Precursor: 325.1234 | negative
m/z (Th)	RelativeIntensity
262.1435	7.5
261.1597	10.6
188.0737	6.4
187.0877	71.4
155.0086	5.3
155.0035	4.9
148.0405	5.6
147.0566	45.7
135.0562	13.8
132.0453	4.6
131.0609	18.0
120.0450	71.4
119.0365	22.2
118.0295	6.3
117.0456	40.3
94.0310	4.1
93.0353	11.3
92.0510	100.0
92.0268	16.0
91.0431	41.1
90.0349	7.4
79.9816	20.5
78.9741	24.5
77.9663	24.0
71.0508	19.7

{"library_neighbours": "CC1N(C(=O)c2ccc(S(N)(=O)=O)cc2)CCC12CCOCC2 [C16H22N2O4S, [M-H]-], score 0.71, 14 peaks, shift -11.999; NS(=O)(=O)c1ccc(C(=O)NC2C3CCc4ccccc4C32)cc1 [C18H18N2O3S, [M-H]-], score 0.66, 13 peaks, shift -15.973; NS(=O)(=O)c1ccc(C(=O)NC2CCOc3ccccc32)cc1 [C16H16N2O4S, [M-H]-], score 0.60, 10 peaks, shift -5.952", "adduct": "[M-H]-", "candidate_formulas": "C14H20FN4O2P (-0.4 ppm), C15H22N2O4S (+2.0 ppm), C17H24Cl2N2 (-3.0 ppm), C13H25ClFN2O2P (-6.0 ppm), C11H24ClN4O3P (+9.9 ppm); 54 CHNOPSFCl formulas within 10 ppm", "formula": "C15H22N2O4S", "fragments": "120.0450 C7H6NO-; 92.0510 C6H6N-; 91.0431 C6H5N-", "rdbe": "6", "smiles": "CC(C)COC1CCN(C(=O)c2ccc(S(N)(=O)=O)cc2)C1", "instrument": "Bruker timsTOF Pro 2", "collision_energy": "60 eV", "ccs": "189.7"}
